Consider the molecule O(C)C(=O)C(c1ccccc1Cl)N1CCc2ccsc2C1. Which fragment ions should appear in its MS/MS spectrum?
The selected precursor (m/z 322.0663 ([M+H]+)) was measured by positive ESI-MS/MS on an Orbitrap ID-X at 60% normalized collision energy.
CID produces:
ProductMz: 45.0333 91.0540 105.0333 125.0151 152.0262 155.0259 183.0210 184.0527
INTENSITY: 11.0 5.0 3.8 33.8 25.3 100.0 10.3 7.2
